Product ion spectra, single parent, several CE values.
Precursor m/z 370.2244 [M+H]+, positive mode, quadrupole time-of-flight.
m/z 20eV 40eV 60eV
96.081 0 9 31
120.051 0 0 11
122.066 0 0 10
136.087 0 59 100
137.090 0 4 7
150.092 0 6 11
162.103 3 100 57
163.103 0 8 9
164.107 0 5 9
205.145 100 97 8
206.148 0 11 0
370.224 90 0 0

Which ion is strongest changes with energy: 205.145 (C11H17N4+) at the low end, 136.087 (C7H10N3+) at the high end.
FORMULA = C20H27N5O2
SMILES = CCOc1ccccc1NC(=O)CN1CCCC(c2nncn2C2CC2)C1
